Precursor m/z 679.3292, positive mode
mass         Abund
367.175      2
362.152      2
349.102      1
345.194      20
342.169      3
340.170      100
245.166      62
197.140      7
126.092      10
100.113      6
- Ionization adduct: [2M+H]+
- Neutral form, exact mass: 339.1617
- Assigned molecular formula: C16H25N3O3S
- Unsaturation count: 6
- Tentative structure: CNS(=O)(=O)Cc1ccc(CNC(=O)N2CCCCCC2)cc1
- Which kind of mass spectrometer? Bruker timsTOF Pro 2
- CE: stepped 20/40/60 eV
- Collision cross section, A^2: 249.1
